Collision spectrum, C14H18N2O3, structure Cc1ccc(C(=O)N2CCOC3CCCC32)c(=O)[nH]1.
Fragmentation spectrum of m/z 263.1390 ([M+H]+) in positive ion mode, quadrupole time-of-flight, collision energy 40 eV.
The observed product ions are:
intense (>30%): 136.040
moderate (5-30%): 128.108 108.045 80.050
Collision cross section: 156.1
